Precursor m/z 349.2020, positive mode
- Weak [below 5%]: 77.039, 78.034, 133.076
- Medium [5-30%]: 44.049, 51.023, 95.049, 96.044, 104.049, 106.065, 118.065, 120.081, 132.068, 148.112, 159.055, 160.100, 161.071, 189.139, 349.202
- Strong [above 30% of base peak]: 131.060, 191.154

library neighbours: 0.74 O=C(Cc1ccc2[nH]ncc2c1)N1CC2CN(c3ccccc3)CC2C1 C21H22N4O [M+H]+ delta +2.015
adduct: [M+H]+
candidate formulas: C13H25F5N4O (-0.4 ppm), C21H32S2 (+0.5 ppm), C21H24N4O (-0.8 ppm), C18H30F2O2S (+3.6 ppm), C10H27ClF2N8O (-4.9 ppm); 17 CHNOPSFCl formulas within 5 ppm
formula: C21H24N4O
fragments: 191.154 C12H19N2+; 148.112 C10H14N+; 131.060 C8H7N2+; 120.081 C8H10N+; 106.065 C7H8N+
name: 1-(2-ethyl-4-phenylpiperazin-1-yl)-2-{1H-pyrrolo[2,3-b]pyridin-3-yl}ethan-1-one
smiles: c1cnc2[nH]cc(CC(=O)N3CCN(c4ccccc4)CC3CC)c2c1
instrument: Orbitrap ID-X, MSn scans merged into one pseudo-MS2
collision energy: stepped or merged NCE 20/30/40/60
